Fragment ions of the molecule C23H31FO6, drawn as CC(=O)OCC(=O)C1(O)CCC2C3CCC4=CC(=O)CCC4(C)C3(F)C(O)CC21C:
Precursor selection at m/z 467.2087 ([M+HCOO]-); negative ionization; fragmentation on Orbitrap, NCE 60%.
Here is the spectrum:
(44.998, 100) CHO2-
(59.013, 98) C2H3O2-
(295.133, 13)
(313.143, 12) C19H21O4-
(123.081, 9) C8H11O-
(280.110, 6)
(189.055, 2) C11H9O3-
